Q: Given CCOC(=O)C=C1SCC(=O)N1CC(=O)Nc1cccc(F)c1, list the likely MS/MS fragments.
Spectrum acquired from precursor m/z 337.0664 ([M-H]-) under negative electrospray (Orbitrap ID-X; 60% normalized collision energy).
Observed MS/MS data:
112.0397	100
65.9979	63
189.0460	37
72.9747	29
217.0407	17
80.0135	13
110.0404	12
151.9802	11
153.9959	9
135.0357	8
126.0554	8
102.0012	8
186.0220	6
198.0218	6
126.0013	5
184.0067	5
57.9751	5
52.0187	5
111.9856	4
